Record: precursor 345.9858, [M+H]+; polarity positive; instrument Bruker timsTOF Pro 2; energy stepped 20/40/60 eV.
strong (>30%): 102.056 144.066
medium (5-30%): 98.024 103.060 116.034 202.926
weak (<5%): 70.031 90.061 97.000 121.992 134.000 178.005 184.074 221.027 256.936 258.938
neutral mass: 344.9783
fragments: 202.926 C5H4BrN2S+; 102.056 C4H8NO2+; 98.024 C4H4NO2+; 70.031 C3H4NO+
formula: C11H12BrN3O3S
rdbe: 7
smiles: CCOC(=O)NCCc1nc(-c2sccc2Br)no1
